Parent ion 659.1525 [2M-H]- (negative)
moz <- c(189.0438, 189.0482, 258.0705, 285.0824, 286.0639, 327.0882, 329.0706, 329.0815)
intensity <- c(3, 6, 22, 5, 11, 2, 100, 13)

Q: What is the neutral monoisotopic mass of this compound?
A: 330.0787
Q: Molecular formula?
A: C15H14N4O3S
Q: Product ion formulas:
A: 285.0824 C14H13N4OS-; 258.0705 C13H12N3OS-
Q: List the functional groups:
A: amide; imide; urea; benzene ring; thiazole
Q: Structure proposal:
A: Cc1csc(-c2cccc(NC(=O)CC3NC(=O)NC3=O)c2)n1
Q: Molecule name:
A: 2-(2,5-dioxoimidazolidin-4-yl)-N-[3-(4-methyl-1,3-thiazol-2-yl)phenyl]acetamide
Q: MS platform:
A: Bruker timsTOF Pro 2
Q: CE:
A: 20/40/60 eV combined
Q: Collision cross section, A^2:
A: 291.8
